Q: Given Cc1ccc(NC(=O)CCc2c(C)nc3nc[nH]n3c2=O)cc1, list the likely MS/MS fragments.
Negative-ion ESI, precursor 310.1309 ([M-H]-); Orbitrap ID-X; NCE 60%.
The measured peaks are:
Large: m/z 106.0663 [C7H8N-]; 149.0470 [C6H5N4O-]
Medium: m/z 41.0030 [C2HO-]; 161.0471 [C7H5N4O-]; 162.0549; 120.0204 [C5H2N3O-]; 107.0364 [C4H3N4-]; 66.0096; 135.0678 [C6H7N4-]; 83.0362
Small: m/z 133.0522 [C6H5N4-]; 203.0580 [C9H7N4O2-]; 107.0252; 109.0157; 65.9984
